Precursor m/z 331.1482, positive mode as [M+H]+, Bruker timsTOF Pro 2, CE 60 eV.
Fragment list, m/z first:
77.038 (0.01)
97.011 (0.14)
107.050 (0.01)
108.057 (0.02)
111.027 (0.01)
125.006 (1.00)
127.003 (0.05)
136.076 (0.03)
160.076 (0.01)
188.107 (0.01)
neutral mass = 330.1402
formula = C18H22N2O2S
fragments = 136.076 C8H10NO+, 125.006 C6H5OS+, 97.011 C5H5S+
smiles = COc1cccc(N2CCC(CNC(=O)c3ccc(C)s3)C2)c1
name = N-{[1-(3-methoxyphenyl)pyrrolidin-3-yl]methyl}-5-methylthiophene-2-carboxamide
